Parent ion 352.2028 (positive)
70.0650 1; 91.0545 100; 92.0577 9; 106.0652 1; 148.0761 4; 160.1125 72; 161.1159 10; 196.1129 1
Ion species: [M+H]+
Elemental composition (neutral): C21H25N3O2
Major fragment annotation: 160.1125 C11H14N+, 148.0761 C9H10NO+, 91.0545 C7H7+
Which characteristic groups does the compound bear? amide, tertiary amine, benzene ring, pyrrolidine
Structure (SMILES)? CC(=O)Nc1cccc(CNC(=O)C2CCCN2Cc2ccccc2)c1
Proper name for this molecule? 1-benzyl-N-[(3-acetamidophenyl)methyl]pyrrolidine-2-carboxamide
Instrument: Bruker timsTOF Pro 2
Collision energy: 40 eV
CCS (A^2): 180.1
